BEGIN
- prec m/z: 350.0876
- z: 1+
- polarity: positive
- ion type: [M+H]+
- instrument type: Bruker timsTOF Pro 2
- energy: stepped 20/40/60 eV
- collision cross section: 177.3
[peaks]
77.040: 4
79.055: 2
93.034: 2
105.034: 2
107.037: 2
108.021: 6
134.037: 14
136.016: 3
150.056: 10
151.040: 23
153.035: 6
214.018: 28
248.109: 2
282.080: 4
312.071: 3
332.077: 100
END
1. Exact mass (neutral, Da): 349.0796
2. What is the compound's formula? C14H17F2NO5S
3. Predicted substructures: carboxylic acid, methoxy, sulfonamide, benzene ring
4. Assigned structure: COc1cc(S(=O)(=O)NCC2C(C)(C)C2(F)F)ccc1C(=O)O
